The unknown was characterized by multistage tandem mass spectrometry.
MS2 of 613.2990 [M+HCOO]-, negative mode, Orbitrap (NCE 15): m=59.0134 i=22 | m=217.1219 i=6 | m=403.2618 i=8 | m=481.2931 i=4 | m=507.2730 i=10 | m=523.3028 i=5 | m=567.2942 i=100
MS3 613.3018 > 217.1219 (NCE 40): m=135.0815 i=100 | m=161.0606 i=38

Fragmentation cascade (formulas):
C34H45O10- -(C20H28O8)-> C14H17O2-
Formula: C33H44O8
Smiles: C12CCC3C(=C(CCC=C(C)C)C(=O)O)C(OC(C)=O)CC3(C)C1(C)C(=O)C(OC(C)=O)C1C(C)C(=O)C=CC12C
Name: helvolic acid
